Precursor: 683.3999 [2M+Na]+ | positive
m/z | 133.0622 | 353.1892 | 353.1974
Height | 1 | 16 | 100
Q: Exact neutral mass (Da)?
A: 330.2056
Q: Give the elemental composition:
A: C18H26N4O2
Q: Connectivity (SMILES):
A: N(C)(CCN1CCOC(C)(C)C1)C(=O)Cn1cc2ccccc2n1
Q: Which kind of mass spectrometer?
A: Bruker timsTOF Pro 2
Q: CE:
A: 40 eV
